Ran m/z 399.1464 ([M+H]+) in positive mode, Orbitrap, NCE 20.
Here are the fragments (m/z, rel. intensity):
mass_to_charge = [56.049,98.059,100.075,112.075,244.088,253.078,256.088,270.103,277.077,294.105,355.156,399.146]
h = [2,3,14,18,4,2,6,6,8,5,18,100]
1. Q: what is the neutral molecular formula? C20H19FN4O4
2. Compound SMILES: N#Cc1c(N2CC3NCCOC3C2)c(F)cc2c(=O)c(C(=O)O)cn(C3CC3)c12
3. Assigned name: Finafloxacin
